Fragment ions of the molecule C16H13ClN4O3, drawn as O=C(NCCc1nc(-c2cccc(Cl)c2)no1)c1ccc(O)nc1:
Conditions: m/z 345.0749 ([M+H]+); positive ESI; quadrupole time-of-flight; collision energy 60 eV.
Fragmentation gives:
Peak m/z = 122.024, 94.029, 66.034, 79.019, 95.014, 153.022, 159.040
I = 100.0, 74.4, 11.0, 2.8, 2.4, 2.2, 2.1
CCS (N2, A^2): 179.9
